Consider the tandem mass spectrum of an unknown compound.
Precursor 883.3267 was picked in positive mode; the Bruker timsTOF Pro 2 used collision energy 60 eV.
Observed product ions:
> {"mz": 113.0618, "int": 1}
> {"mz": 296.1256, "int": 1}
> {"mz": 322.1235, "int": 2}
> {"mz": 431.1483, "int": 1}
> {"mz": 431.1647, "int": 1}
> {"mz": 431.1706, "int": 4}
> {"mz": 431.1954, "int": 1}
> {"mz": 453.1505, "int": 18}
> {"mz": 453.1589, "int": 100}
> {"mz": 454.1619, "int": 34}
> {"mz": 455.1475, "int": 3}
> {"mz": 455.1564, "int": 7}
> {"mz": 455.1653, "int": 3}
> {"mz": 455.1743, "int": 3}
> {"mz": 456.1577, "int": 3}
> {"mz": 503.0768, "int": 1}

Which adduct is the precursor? [2M+Na]+. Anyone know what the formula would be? C21H26N4O4S. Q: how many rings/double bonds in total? 11. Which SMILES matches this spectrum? C(=O)(c1ccc(S(=O)(=O)NC2CCN(C(=O)c3ccccn3)C2)cc1)N(CC)CC.
